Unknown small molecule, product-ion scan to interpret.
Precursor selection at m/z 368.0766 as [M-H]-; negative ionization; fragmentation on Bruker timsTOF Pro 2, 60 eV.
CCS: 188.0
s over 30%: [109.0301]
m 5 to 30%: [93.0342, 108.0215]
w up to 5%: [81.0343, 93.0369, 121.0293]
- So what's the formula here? C20H16FNO3S
- Deduced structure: c1cccc2c1OCC(C(=O)NC(c1ccc(F)cc1)c1cccs1)O2
